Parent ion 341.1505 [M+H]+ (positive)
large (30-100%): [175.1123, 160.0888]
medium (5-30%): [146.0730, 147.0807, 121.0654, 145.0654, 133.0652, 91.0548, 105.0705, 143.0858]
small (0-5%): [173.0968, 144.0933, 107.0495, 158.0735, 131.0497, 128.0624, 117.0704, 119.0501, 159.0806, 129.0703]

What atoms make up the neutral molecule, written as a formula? C19H20N2O4. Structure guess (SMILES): COc1ccc2c(c1)CCCC2CNC(=O)c1cccc(C(=O)O)n1. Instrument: Bruker timsTOF Pro 2. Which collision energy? 40 eV. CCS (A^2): 182.5.
